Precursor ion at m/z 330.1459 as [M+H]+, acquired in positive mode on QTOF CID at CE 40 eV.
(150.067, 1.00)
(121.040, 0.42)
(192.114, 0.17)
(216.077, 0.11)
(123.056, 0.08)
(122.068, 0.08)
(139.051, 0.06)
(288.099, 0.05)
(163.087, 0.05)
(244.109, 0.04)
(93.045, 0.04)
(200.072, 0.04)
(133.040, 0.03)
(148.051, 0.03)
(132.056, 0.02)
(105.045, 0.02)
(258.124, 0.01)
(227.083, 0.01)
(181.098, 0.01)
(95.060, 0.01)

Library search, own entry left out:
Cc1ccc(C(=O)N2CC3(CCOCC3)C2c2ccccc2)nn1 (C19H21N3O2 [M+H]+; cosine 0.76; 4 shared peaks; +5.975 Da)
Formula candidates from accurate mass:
C17H19N3O4 (+3.2 ppm), C11H20N7O3P (+6.4 ppm), C17H20ClN5 (-6.4 ppm); 47 CHNOPSFCl formulas within 10 ppm
Q: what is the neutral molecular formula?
C17H19N3O4
Precursor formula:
C17H20N3O4+
Formula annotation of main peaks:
216.077 C11H10N3O2+, 192.114 C10H14N3O+, 150.067 C7H8N3O+, 123.056 C6H7N2O+, 121.040 C6H5N2O+
Functional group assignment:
carboxylic acid; amide; pyridine; furan
What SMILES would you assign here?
CC(C)Nc1ccc(C(=O)N2CCc3occc3C2C(=O)O)cn1
